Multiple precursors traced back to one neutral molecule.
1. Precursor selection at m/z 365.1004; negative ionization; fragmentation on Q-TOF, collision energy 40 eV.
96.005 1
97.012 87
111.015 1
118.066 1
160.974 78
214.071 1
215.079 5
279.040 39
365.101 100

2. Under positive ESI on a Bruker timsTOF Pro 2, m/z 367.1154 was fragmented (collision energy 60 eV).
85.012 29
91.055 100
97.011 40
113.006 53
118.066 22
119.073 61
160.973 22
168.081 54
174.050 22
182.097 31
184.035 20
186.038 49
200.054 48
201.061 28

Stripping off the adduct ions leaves 366.1077 from 365.1004 as [M-H]-, 366.1081 from 367.1154 as [M+H]+.
Candidate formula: C17H22N2O3S2. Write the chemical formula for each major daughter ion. from the [M+H]+ precursor, 119.073 C8H9N+; 118.066 C8H8N+; 97.011 C5H5S+; 91.055 C7H7+; 85.012 C4H5S+. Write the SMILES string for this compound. Cc1ccc(S(=O)(=O)Nc2cc(CN3CCOCC3)ccc2C)s1. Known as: 5-methyl-N-{2-methyl-5-[(morpholin-4-yl)methyl]phenyl}thiophene-2-sulfonamide.
